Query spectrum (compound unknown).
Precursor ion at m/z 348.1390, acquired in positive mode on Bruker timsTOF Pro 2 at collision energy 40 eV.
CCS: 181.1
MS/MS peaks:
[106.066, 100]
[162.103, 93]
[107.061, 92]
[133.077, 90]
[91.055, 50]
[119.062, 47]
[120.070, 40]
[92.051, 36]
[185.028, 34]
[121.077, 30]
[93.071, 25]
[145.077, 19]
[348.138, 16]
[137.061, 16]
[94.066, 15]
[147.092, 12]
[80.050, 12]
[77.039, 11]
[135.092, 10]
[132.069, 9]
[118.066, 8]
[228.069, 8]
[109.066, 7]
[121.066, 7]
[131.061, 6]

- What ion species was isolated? [M+H]+
- Assign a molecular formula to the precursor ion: C17H22N3O3S+
- Note: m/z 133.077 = C8H9N2+
- Loss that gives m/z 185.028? C9H13N3
- Molecular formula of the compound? C17H21N3O3S
- What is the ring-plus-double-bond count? 9
- Substructure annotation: methoxy; secondary amine; sulfonamide; benzene ring; pyridine; piperazine
- Enter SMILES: Cc1ccc(OC)c(S(=O)(=O)N2CCNCC2c2cccnc2)c1
